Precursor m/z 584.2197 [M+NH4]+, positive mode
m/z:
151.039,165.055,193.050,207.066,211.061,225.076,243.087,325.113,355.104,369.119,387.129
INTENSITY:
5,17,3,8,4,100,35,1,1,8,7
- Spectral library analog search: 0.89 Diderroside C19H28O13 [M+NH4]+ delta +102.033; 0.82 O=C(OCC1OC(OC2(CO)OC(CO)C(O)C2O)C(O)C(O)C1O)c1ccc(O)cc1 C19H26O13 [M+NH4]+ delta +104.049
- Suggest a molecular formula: C23H34O16
- Annotate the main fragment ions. 243.087 C11H15O6+, 225.076 C11H13O5+, 165.055 C9H9O3+
- What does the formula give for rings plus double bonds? 7
- What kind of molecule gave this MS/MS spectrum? Lipids and lipid-like molecules > Prenol lipids > Terpene glycosides
- Where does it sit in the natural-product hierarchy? Terpenoids > Monoterpenoids > Secoiridoid monoterpenoids
- Any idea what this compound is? Methyl glucooleoside
- Top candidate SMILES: CC=C1C(OC2OC(CO)C(O)C(O)C2O)OC=C(C(=O)OC)C1CC(=O)OC1OC(CO)C(O)C(O)C1O
- Reported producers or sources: Syringa vulgaris, Syringa josikaea
- Instrument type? Orbitrap ID-X
- CE: NCE 15%
